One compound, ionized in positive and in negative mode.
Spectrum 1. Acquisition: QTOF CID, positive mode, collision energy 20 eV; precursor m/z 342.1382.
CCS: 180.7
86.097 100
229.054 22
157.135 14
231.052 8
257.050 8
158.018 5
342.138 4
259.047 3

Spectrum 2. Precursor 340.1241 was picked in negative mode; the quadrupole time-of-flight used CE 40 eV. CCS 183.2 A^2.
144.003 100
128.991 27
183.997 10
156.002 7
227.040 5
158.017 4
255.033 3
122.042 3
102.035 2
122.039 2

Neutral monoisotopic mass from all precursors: 341.1309 from 342.1382 as [M+H]+; 341.1314 from 340.1241 as [M-H]-.
Elemental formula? C16H21ClFN3O2. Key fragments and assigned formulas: from the [M-H]- precursor, 227.040 C10H9ClFN2O-; 183.997 C8H4ClFNO-; 156.002 C7H4ClFN-; 144.003 C6H4ClFN-; 128.991 C6H3ClF-. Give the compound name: 2-[(4-chloro-3-fluorophenyl)amino]-N-[1-oxo-1-(piperidin-1-yl)propan-2-yl]acetamide. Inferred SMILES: CC(NC(=O)CNc1ccc(Cl)c(F)c1)C(=O)N1CCCCC1.
